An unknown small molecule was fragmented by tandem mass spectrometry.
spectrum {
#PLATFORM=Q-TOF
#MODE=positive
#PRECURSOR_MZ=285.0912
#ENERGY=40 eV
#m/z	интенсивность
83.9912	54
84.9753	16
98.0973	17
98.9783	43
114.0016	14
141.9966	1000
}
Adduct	[M+H]+
Formula	C12H16N2O4S
Groups	carboxylic acid; amide; morpholine; thiazole
Smiles	Cc1nc(C)c(C(=O)N2CCOCC2CC(=O)O)s1
Name	2-[4-(2,4-dimethyl-1,3-thiazole-5-carbonyl)morpholin-3-yl]acetic acid
